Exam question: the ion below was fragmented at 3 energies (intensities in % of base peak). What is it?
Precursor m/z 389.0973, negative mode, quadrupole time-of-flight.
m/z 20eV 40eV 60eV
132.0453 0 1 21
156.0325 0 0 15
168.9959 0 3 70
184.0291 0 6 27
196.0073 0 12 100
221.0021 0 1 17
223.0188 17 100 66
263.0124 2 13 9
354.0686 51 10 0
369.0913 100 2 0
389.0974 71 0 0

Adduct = [M-H]-
Fragments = 369.0913 C19H17N2O4S-; 354.0686 C18H14N2O4S-; 263.0124 C11H7N2O4S-; 221.0021 C9H5N2O3S-; 168.9959 C7H5O3S-
Formula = C19H19FN2O4S
Name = 5-(1-fluoro-2-phenylethyl)-3-[(4-methanesulfonyl-3-methoxyphenyl)methyl]-1,2,4-oxadiazole
Smiles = COc1cc(Cc2noc(C(F)Cc3ccccc3)n2)ccc1S(C)(=O)=O
